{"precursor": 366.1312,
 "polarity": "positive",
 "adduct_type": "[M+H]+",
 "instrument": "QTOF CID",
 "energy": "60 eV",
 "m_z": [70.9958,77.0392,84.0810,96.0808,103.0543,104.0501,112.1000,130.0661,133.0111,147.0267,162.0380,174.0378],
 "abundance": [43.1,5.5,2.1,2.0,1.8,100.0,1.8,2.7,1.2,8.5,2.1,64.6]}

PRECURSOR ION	C17H24N3O2S2+
FRAGMENTS	174.0378 C10H8NS+; 77.0392 C6H5+
FORMULA	C17H23N3O2S2
RDBE	8
SMILES	C1C(CNS(C)(=O)=O)CCCN1Cc1csc(-c2ccccc2)n1
NAME	N-({1-[(2-phenyl-1,3-thiazol-4-yl)methyl]piperidin-3-yl}methyl)methanesulfonamide
